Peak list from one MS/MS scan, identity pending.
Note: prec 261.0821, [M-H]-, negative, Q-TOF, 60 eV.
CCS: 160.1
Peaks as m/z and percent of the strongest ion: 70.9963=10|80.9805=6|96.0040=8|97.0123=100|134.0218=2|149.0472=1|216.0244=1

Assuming [M-H]-, what neutral mass results? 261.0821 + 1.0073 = 262.0894 Da.
Elemental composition C12H14N4OS (+2.1 ppm, RDBE 8), picked from 23 formulas within 10 ppm.
Proposed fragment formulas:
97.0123 C5H5S-, loss of C7H8N4O
96.0040 C5H4S-, loss of C7H9N4O
80.9805 C4HS-, loss of C8H12N4O
Substructure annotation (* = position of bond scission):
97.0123 *c1cscc1C
96.0040 *c1cscc1C
80.9805 *c1cscc1*
The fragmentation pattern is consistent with Cc1cscc1C(=O)Nc1cncnc1N(C)C, formula C12H14N4OS.
